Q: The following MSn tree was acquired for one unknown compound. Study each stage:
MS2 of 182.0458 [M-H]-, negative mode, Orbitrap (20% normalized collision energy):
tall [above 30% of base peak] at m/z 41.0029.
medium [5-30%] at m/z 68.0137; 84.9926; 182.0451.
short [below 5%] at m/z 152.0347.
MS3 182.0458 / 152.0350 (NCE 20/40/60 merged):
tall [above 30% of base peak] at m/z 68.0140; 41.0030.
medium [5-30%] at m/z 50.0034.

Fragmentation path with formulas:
C8H8NO4-, minus CH2O gives C7H6NO3-
Formula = C8H9NO4
Smiles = CC1(c2nocc2C(=O)O)COC1
Name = 3-(3-methyloxetan-3-yl)-1,2-oxazole-4-carboxylic acid
